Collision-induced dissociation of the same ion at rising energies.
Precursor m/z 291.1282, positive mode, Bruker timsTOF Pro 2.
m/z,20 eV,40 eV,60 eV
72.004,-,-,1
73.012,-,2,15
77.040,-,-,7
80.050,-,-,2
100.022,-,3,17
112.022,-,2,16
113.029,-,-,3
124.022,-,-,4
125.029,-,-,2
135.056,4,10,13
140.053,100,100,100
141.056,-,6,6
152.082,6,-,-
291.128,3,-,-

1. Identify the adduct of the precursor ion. [M+H]+
2. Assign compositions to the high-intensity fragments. 140.053 C7H10NS+; 135.056 C7H7N2O+; 100.022 C4H6NS+
3. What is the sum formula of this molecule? C14H18N4OS
4. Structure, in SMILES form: Cc1csc(C(C)(C)NC(=O)c2cc(C3CC3)[nH]n2)n1
